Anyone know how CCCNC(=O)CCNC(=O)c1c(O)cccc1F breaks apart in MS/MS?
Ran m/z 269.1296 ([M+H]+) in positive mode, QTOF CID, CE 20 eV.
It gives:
strong (>30%): 131.118 139.020 168.046 210.057
medium (5-30%): 114.092 269.131
weak (<5%): 156.046
